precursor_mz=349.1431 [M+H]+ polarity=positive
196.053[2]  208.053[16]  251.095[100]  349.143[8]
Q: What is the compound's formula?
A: C17H21ClN4O2
Q: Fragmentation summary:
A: 251.095 C13H16ClN2O+, 208.053 C11H11ClNO+
Q: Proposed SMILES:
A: CCc1nnc(CN2CCCN(C(=O)c3ccc(Cl)cc3)CC2)o1
Q: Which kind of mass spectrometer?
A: Bruker timsTOF Pro 2
Q: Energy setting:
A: 20 eV
Q: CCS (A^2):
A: 183.5
